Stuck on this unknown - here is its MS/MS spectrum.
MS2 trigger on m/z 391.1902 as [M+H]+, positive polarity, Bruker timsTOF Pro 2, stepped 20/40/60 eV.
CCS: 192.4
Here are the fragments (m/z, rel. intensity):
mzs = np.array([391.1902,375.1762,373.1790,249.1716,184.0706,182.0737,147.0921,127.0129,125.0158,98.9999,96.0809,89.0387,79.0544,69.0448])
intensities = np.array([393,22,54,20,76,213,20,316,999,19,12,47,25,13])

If [M+H]+ is correct, the neutral compound is 391.1902 - 1.0073 = 390.1829 Da.
Taking C20H27ClN4O2 from the 101 candidates at 10 ppm (+1.7 ppm error, RDBE 9).
Peak-by-peak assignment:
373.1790 C20H26ClN4O+, loss of water (H2O)
182.0737 C10H13ClN+, loss of C10H15N3O2
125.0158 C7H6Cl+, loss of C13H22N4O2; chlorobenzyl
89.0387 C7H5+, loss of C13H23ClN4O2
Suggested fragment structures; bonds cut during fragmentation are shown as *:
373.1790 *C1CC(Cn2cccn2)CC1NC(=O)CN(CC)Cc1ccc(Cl)cc1
182.0737 *CN(CC)Cc1ccc(Cl)cc1
125.0158 *Cc1ccc(Cl)cc1
89.0387 *Cc1ccc(*)cc1
The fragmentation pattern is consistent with CCN(CC(=O)NC1CC(Cn2cccn2)CC1O)Cc1ccc(Cl)cc1, formula C20H27ClN4O2.
